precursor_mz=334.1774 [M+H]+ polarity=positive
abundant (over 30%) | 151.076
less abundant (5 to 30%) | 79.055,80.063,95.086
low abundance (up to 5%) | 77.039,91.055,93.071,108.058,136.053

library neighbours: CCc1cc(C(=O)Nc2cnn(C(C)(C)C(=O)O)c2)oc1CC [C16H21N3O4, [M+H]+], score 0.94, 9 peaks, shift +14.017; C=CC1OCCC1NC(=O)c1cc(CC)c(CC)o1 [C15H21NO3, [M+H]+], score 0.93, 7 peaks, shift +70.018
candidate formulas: C18H19N7 (-0.2 ppm), C17H23N3O4 (+3.8 ppm), C15H25F2N3OS (+4.5 ppm), C14H27ClF3NO2 (+5.6 ppm), C12H21F2N7O2 (-7.1 ppm); 33 CHNOPSFCl formulas within 10 ppm
formula: C17H23N3O4
precursor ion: C17H24N3O4+
fragments: 151.076 C9H11O2+; 136.053 C6H6N3O+; 95.086 C7H11+; 80.063 C6H8+; 79.055 C6H7+; 77.039 C6H5+
smiles: CCc1cc(C(=O)NC2COCC2Oc2cnn(C)c2)oc1CC
name: 4,5-diethyl-N-[(3S,4S)-4-[(1-methyl-1H-pyrazol-4-yl)oxy]oxolan-3-yl]furan-2-carboxamide
instrument: Bruker timsTOF Pro 2
collision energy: 60 eV
